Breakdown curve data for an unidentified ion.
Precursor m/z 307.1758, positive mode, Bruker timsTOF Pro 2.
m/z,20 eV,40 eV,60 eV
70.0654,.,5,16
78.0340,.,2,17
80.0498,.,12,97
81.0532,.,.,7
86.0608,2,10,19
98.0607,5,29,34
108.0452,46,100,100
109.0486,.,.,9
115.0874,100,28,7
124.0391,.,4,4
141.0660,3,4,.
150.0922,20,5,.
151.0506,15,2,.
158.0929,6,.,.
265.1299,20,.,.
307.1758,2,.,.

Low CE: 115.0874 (C5H11N2O+) most intense. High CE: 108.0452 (C6H6NO+) most intense.
1. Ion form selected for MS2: [M+H]+
2. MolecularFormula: C15H22N4O3
3. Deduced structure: CC(C)Oc1ncccc1CNC(=O)N1CCC(C(N)=O)C1
